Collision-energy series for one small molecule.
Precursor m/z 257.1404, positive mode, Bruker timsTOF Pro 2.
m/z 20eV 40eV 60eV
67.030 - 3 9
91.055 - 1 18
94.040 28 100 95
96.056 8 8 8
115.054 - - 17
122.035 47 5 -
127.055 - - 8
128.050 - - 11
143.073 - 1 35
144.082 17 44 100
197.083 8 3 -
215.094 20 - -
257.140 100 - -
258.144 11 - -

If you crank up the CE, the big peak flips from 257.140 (C14H17N4O+) to 144.082 (C10H10N+).
adduct	[M+H]+
formula	C14H16N4O
smiles	CC(C)c1ccccc1NC(=O)c1nccnc1N
